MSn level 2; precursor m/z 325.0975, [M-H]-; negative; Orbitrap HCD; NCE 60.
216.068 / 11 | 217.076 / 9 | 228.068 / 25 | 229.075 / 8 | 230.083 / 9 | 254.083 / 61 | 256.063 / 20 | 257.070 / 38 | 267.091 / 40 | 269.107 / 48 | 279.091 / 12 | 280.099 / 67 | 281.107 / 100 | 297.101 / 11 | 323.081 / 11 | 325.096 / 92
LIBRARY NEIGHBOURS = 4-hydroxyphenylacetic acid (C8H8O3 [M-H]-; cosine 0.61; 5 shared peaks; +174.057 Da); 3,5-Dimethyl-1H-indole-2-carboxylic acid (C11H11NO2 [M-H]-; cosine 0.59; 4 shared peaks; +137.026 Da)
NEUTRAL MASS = 326.1055
CANDIDATE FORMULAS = C13H18N4O4S (-0.3 ppm), C16H15ClN6 (+0.3 ppm), C21H14N2O2 (-2.3 ppm), C14H14N8S (-4.4 ppm), C15H19ClN2O4 (+4.4 ppm); 29 CHNOPSFCl formulas within 5 ppm
FORMULA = C21H14N2O2
SMILES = N#Cc1c[nH]c2ccc(-c3ccc(-c4c(O)cccc4O)cc3)cc12
